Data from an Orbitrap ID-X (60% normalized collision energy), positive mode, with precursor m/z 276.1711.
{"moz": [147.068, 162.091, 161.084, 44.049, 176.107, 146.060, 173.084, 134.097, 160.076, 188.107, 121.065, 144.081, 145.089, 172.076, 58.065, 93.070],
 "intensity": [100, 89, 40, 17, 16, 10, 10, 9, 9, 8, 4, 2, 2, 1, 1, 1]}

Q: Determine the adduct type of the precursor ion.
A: [M+H]+
Q: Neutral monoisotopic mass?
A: 275.1634
Q: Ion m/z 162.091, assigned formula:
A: C10H12NO+
Q: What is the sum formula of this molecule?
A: C15H21N3O2
Q: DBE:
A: 7
Q: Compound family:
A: Organoheterocyclic compounds > Indoles and derivatives > Pyrroloindoles
Q: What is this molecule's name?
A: physostigmine
Q: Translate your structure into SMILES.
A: CNC(=O)Oc1ccc2c(c1)C1(C)CCN(C)C1N2C
Q: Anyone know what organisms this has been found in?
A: Physostigma venenosum, Streptomyces griseofuscus, Streptomyces albospinus
